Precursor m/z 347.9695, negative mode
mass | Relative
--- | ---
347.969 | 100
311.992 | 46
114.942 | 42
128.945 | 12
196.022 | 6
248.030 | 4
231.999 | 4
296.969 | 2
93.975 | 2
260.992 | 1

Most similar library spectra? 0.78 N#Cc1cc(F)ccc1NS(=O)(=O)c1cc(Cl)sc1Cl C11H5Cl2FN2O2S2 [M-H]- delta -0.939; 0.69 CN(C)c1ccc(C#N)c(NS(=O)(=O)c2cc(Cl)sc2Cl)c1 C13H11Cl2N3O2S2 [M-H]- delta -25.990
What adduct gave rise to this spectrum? [M-H]-
Which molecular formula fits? C13H13Cl2NO2S2
Which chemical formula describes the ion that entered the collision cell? C13H12Cl2NO2S2-
Major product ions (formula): 311.992 C13H11ClNO2S2-; 114.942 C4ClS-
Enter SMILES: CC(C)c1ccccc1NS(=O)(=O)c1cc(Cl)sc1Cl
MS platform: Bruker timsTOF Pro 2
Energy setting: 20/40/60 eV combined
CCS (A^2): 170.0
